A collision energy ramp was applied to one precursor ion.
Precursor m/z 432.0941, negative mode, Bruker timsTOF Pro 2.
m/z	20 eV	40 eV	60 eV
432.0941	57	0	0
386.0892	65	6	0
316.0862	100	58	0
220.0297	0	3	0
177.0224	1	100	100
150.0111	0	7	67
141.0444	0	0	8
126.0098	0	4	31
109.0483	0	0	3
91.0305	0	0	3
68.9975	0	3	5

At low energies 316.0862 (C16H15ClN3O2-) dominates the spectrum; 177.0224 (C9H6ClN2-) does so at high energies.
adduct: [M+HCOO]-
fragments: 386.0892 C17H16ClF3N3O2-; 316.0862 C16H15ClN3O2-; 177.0224 C9H6ClN2-
formula: C17H17ClF3N3O2
smiles: C(=O)(c1cnn(-c2cccc(Cl)c2)c1)N1CCCC(O)(C(F)(F)F)CC1
